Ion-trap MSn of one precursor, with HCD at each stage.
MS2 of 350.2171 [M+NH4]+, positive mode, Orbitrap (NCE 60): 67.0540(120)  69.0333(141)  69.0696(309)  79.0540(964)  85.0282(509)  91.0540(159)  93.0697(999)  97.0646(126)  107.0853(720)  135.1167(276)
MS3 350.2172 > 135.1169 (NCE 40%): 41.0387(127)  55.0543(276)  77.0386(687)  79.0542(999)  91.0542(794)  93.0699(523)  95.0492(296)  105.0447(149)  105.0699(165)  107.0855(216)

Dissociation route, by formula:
C16H32NO7+ -(C6H17NO7)-> C10H15+
Q: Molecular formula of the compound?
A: C16H28O7
Q: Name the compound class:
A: Lipids and lipid-like molecules > Prenol lipids > Terpene glycosides
Q: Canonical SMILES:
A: O1C(CO)C(O)C(O)C(O)C1OC1(C(C)C)CC=C(CO)CC1
